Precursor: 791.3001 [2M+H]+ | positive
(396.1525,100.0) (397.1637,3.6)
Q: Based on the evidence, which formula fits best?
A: C19H20F3N3O3
Q: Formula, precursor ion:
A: C38H41F6N6O6+
Q: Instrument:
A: Bruker timsTOF Pro 2
Q: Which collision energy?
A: 20 eV
Q: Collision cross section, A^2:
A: 264.0
